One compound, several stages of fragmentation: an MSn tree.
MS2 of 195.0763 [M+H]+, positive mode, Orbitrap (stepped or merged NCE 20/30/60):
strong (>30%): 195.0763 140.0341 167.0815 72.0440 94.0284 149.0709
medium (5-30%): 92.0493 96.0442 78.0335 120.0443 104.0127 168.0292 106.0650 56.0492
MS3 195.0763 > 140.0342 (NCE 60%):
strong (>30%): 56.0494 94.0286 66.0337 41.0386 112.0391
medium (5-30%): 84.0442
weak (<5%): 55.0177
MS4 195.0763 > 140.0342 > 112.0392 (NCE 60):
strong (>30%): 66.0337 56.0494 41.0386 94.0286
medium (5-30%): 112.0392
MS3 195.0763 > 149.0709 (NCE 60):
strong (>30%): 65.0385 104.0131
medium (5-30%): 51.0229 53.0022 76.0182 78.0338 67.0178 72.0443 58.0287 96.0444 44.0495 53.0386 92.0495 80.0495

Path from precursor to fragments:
C9H11N2O3+ -(C3H5N)-> C6H6NO3+ -(CO)-> C5H6NO2+
C9H11N2O3+ -(CH2O2)-> C8H9N2O+
- Which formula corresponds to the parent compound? C9H10N2O3
- Annotation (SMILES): C(=O)(c1cccc(C(=O)O)n1)N(C)C
- Identify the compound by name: 6-(dimethylcarbamoyl)pyridine-2-carboxylic acid
